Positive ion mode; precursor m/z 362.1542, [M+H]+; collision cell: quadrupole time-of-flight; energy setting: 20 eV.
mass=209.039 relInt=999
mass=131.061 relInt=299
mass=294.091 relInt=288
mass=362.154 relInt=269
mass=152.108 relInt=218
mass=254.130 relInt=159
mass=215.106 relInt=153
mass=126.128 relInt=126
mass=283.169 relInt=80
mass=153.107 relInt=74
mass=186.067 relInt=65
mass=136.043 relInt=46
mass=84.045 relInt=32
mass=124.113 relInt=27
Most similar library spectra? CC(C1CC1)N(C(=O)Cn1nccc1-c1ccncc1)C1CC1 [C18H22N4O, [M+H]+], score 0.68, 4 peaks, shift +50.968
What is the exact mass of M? 361.1460
Which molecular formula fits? C18H23N3O3S
Can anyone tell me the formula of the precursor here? C18H24N3O3S+
Can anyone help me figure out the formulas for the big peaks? 294.091 C13H16N3O3S+; 283.169 C17H21N3O+; 254.130 C15H16N3O+; 152.108 C9H14NO+; 131.061 C8H7N2+; 126.128 C8H16N+; 84.045 C4H6NO+
Groups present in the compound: amide, aniline nitrogen, nitrile, sulfonamide, benzene ring
What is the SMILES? CS(=O)(=O)N(CC(=O)N(C1CCCC1)C1CC1)c1ccc(C#N)cc1
Title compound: 2-[N-(4-cyanophenyl)methanesulfonamido]-N-cyclopentyl-N-cyclopropylacetamide
